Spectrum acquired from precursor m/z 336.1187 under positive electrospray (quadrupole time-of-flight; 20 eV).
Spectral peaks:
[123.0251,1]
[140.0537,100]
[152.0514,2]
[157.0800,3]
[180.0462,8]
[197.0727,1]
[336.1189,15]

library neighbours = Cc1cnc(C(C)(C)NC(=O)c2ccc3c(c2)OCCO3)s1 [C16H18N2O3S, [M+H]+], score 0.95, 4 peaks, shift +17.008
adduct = [M+H]+
neutral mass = 335.1104
formula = C16H18FN3O2S
smiles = C(C)C(C)(NC(=O)CNC(=O)c1cccc(F)c1)c1nccs1
